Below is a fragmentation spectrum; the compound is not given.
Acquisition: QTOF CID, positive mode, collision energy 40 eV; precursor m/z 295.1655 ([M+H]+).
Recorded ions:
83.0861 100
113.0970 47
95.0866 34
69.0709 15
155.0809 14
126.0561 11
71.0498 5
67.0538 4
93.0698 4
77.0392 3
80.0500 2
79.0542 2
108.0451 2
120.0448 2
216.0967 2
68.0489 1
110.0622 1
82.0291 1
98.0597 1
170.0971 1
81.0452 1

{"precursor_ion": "C15H23N2O4+", "formula": "C15H22N2O4", "name": "(3-{1-[(2R,3R)-3-(propan-2-yl)oxolane-2-carbonyl]azetidin-3-yl}-1,2-oxazol-5-yl)methanol", "smiles": "CC(C)C1CCOC1C(=O)N1CC(c2cc(CO)on2)C1"}
